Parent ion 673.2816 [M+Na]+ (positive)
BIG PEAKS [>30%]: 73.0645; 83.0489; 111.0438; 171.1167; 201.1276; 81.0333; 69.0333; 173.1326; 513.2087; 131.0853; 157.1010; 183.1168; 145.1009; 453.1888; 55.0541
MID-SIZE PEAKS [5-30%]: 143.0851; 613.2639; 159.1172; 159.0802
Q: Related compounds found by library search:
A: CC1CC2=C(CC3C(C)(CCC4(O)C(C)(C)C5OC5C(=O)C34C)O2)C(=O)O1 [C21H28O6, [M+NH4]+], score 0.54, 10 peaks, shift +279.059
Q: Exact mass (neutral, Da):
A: 650.2938
Q: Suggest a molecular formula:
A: C33H46O13
Q: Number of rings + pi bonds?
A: 11
Q: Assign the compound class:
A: Pentacarboxylic acids and derivatives
Q: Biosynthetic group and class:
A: Terpenoids / Diterpenoids / Colensane and Clerodane diterpenoids
Q: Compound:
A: Clerodendrin b acetate
Q: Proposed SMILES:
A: CCC(C)(OC(C)=O)C(=O)OC1C(OC(C)=O)CC2C(C)(C3CC4C=COC4O3)C(C)CC(OC(C)=O)C2(COC(C)=O)C12CO2
Q: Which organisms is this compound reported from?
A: Volkameria inermis
Q: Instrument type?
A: Orbitrap ID-X
Q: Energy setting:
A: 45% (normalized)
